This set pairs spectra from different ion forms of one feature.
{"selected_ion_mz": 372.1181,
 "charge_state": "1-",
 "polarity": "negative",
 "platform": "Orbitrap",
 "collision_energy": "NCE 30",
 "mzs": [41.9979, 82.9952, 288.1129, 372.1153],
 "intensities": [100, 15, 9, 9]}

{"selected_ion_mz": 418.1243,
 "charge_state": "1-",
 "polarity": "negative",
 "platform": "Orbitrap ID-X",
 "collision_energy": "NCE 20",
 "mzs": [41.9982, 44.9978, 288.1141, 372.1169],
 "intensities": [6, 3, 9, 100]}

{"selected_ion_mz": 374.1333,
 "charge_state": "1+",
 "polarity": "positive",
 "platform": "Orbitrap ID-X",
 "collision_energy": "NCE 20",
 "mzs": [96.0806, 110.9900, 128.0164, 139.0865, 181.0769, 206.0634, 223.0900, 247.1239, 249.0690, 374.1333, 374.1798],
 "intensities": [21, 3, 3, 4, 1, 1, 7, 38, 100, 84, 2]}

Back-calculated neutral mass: 373.1254 from 372.1181 as [M-H]-, 373.1261 from 418.1243 as [M+HCOO]-, 373.1260 from 374.1333 as [M+H]+.
- MolecularFormula: C19H20FN3O2S
- For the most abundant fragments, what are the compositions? from the [M+H]+ precursor, 249.0690 C12H13N2O2S+; 247.1239 C14H16FN2O+; 223.0900 C11H15N2OS+; 139.0865 C7H11N2O+; 96.0806 C6H10N+
- Annotation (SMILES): O=C(NC1CC2CC1N(C(=O)NCc1cccc(F)c1)C2)c1cccs1
- Structure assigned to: N-[(3-FLUOROPHENYL)METHYL]-6-(THIOPHENE-2-AMIDO)-2-AZABICYCLO[2.2.1]HEPTANE-2-CARBOXAMIDE
